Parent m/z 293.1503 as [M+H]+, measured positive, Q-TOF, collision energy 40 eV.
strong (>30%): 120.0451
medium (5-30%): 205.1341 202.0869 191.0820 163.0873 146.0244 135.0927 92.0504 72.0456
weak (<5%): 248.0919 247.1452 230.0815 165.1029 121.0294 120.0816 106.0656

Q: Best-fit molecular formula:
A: C15H20N2O4
Q: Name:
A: 3-{[4-(dimethylcarbamoyl)phenyl]carbamoyl}-2,2-dimethylpropanoic acid
Q: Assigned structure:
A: CN(C)C(=O)c1ccc(NC(=O)CC(C)(C)C(=O)O)cc1
